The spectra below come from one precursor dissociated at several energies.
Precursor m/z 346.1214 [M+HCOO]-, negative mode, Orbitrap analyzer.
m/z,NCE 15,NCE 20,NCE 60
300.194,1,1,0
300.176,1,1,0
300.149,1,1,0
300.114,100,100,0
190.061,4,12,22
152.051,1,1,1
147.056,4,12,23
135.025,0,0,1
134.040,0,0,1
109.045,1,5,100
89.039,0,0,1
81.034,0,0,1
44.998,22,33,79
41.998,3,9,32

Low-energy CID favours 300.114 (C16H15FN3O2-), whereas high-energy CID favours 109.045 (C7H6F-).
FORMULA	C16H16FN3O2
NAME	2-(3-fluorophenyl)-N-(3-oxo-2,3,5,6,7,8-hexahydrocinnolin-6-yl)acetamide
SMILES	C1c2cc(=O)[nH]nc2CCC1NC(=O)Cc1cccc(F)c1
